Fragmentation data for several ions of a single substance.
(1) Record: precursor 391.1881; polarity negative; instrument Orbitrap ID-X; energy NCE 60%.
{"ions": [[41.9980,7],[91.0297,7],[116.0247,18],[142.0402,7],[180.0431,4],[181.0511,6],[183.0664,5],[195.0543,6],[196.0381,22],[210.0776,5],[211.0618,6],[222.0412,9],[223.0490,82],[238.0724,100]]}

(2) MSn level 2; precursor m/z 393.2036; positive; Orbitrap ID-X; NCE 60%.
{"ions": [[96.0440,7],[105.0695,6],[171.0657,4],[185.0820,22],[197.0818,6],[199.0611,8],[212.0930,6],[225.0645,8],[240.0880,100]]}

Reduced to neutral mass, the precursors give 392.1954 from 391.1881 as [M-H]-; 392.1963 from 393.2036 as [M+H]+.
Question: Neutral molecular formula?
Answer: C21H24N6O2
Question: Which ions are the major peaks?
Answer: from the [M-H]- precursor, 238.0724 C12H8N5O-, 223.0490 C11H5N5O-, 222.0412 C11H4N5O-, 142.0402 C8H4N3-, 41.9980 CNO-
Question: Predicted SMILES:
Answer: COC1C2CC3CN(C(=O)Nc4c(-c5cnn(C)c5)nc5ccccn45)C1C3C2
